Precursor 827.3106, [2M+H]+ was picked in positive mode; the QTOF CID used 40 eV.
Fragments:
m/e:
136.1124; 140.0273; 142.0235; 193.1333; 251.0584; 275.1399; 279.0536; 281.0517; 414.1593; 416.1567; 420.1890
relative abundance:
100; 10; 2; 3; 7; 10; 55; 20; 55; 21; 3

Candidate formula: C22H24ClN3O3
Main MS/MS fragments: 279.0536 C13H12ClN2O3+; 275.1399 C15H19N2O3+; 251.0584 C12H12ClN2O2+; 140.0273 C7H7ClN+; 136.1124 C9H14N+
Predicted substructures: amide, lactam, benzene ring, aryl chloride
Predicted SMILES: Cc1cc(C)c(NC(=O)CNC(=O)C2CC(=O)N(c3ccccc3Cl)C2)c(C)c1
